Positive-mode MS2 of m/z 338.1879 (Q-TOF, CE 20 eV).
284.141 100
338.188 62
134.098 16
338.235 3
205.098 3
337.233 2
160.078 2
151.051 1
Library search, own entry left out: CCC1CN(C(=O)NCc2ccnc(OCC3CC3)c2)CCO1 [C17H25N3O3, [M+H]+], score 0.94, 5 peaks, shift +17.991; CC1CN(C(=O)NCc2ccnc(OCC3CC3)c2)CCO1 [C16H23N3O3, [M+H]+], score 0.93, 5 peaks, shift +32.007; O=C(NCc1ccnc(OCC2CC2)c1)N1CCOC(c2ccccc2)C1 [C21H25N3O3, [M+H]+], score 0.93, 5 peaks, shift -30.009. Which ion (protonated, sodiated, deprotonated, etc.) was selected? [M+H]+. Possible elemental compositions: C17H24FN3O3 (+1.3 ppm), C14H29Cl2N5 (+1.8 ppm), C17H27N3O2S (-5.3 ppm), C17H27ClF3N (+6.6 ppm); 28 CHNOPSFCl formulas within 10 ppm. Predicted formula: C17H24FN3O3. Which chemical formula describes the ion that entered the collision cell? C17H25FN3O3+. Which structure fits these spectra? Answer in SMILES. O=C(NCc1ccnc(OC2CCC2)c1)N1CCCOC(CF)C1. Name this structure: N-[(2-cyclobutoxypyridin-4-yl)methyl]-2-(fluoromethyl)-1,4-oxazepane-4-carboxamide.
